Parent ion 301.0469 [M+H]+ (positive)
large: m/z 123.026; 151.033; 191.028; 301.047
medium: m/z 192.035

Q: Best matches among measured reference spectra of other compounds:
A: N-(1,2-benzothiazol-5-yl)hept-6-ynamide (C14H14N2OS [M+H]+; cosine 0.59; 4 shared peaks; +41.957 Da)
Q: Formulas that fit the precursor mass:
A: C9H9ClF4N4O (-1.6 ppm), C15H12N2OS2 (+1.7 ppm), C20H9FS (-4.3 ppm); 37 CHNOPSFCl formulas within 5 ppm
Q: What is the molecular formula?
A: C15H12N2OS2
Q: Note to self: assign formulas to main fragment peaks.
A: 191.028 C9H7N2OS+; 151.033 C7H7N2S+; 123.026 C7H7S+
Q: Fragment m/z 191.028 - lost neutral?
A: C6H6S
Q: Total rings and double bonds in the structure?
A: 11
Q: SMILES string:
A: O=C(CSc1ccccc1)Nc1ccc2scnc2c1
Q: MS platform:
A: Orbitrap ID-X
Q: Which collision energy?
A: NCE 30
